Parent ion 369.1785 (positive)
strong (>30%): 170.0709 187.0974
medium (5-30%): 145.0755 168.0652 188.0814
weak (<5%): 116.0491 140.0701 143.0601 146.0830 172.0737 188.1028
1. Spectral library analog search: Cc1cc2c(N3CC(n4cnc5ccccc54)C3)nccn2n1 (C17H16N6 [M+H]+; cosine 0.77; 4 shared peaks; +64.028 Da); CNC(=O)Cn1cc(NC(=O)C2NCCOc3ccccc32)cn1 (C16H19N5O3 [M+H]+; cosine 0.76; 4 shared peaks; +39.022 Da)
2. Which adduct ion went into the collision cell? [M]+
3. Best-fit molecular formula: C19H23N5O3
4. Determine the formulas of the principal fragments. 187.0974 C10H11N4+; 170.0709 C10H8N3+; 168.0652 C8H10NO3+
5. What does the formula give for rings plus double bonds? 11
6. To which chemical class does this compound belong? Benzodiazines
7. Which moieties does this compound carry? methoxy; aniline nitrogen; benzene ring; pyrimidine
8. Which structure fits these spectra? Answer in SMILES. c1(C)c(CNc2cc(OC)c(OC)c(OC)c2)ccc2nc(N)nc(N)c12
9. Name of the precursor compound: trimetrexate
10. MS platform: Orbitrap ID-X
11. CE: NCE 60
